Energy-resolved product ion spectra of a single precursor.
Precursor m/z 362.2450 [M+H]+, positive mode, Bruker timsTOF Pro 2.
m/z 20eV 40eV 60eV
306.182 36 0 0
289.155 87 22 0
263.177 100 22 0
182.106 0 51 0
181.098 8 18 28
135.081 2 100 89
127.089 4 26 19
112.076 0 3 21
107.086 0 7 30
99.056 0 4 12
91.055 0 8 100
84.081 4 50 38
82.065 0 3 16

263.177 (C15H23N2O2+) rules the low-energy spectrum, and 91.055 (C7H7+) rules the high-energy one.
Question: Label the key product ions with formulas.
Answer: 306.182 C16H24N3O3+, 289.155 C16H21N2O3+, 263.177 C15H23N2O2+, 182.106 C9H14N2O2+, 181.098 C9H13N2O2+, 135.081 C9H11O+, 112.076 C6H10NO+, 107.086 C8H11+
Question: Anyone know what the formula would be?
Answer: C20H31N3O3
Question: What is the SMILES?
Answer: Cc1cccc(OC(C)C(=O)NC2CCN(C(=O)NC(C)(C)C)CC2)c1
